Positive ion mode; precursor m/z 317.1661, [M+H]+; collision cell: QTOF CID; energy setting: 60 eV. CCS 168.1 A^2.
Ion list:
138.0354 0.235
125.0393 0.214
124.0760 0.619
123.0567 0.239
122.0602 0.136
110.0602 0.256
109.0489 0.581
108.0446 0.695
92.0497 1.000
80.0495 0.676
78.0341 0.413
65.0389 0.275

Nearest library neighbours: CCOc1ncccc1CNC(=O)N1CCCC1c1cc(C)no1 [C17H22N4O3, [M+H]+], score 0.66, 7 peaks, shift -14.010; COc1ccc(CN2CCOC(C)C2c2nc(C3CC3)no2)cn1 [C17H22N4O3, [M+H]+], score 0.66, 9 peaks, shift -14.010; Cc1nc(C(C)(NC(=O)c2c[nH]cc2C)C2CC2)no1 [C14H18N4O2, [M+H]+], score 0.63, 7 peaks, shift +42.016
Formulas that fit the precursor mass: C18H21FN2O2 (+0.4 ppm), C11H18F2N8O (+5.3 ppm), C11H26F2N4S2 (+6.7 ppm), C11H26FN2O5P (+7.9 ppm); 34 CHNOPSFCl formulas within 10 ppm
So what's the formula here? C18H21FN2O2
Interpreted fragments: 124.0760 C7H10NO+, 108.0446 C6H6NO+, 92.0497 C6H6N+, 80.0495 C5H6N+, 78.0341 C5H4N+
Annotation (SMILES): COc1ccc(CNC2CC(C)(C)Oc3cc(F)ccc32)cn1
Record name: 7-fluoro-N-[(6-methoxypyridin-3-yl)methyl]-2,2-dimethyl-3,4-dihydro-2H-1-benzopyran-4-amine
